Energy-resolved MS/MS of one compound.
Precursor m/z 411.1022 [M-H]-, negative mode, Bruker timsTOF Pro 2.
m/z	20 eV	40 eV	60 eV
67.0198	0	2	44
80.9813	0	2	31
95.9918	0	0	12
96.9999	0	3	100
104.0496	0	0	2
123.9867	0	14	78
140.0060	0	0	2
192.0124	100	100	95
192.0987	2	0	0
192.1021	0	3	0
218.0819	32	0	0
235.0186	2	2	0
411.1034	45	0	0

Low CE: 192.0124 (C9H6NO2S-) most intense. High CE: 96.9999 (C4H3NS-) most intense.
FRAGMENTS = 218.0819 C12H12NO3-, 192.0124 C9H6NO2S-, 123.9867 C5H2NOS-, 96.9999 C4H3NS-, 95.9918 C4H2NS-, 80.9813 C4HS-, 67.0198 C4H3O-
FORMULA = C21H20N2O5S
SMILES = Cc1ccc(CC(CNC(=O)c2ccc(NC(=O)c3ccco3)s2)C(=O)O)cc1
NAME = 3-{[5-(furan-2-amido)thiophen-2-yl]formamido}-2-[(4-methylphenyl)methyl]propanoic acid
